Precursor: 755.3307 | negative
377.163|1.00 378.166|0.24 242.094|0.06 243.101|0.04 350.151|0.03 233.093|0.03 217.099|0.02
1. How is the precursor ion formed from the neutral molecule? [2M-H]-
2. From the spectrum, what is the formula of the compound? C21H22N4O3
3. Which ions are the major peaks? 377.163 C21H21N4O3-, 350.151 C20H20N3O3-, 242.094 C13H12N3O2-
4. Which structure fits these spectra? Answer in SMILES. Cc1ccccc1-c1nnc(CN2CCN(C(=O)c3cccc(O)c3)CC2)o1
5. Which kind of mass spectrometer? Bruker timsTOF Pro 2
6. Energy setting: stepped 20/40/60 eV
7. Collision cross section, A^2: 267.4
